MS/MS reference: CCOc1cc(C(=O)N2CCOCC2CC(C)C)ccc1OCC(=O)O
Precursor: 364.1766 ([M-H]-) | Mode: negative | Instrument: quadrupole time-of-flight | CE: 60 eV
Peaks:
dominant (30-100%): 108.0219 [C6H4O2-],136.0165 [C7H4O3-],190.0508 [C10H8NO3-],277.1327 [C15H19NO4-],278.1402 [C15H20NO4-]. intermediate (5-30%): 107.0138 [C6H3O2-],121.0288 [C7H5O2-],134.0243,148.0404 [C8H6NO2-],163.0271,164.0347 [C8H6NO3-],176.0341 [C9H6NO3-],177.0438 [C9H7NO3-],178.0508 [C9H8NO3-],204.0661 [C11H10NO3-],219.0897,220.0618 [C11H10NO4-],246.1136 [C14H16NO3-],247.1214,249.1361.
CCS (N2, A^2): 191.5
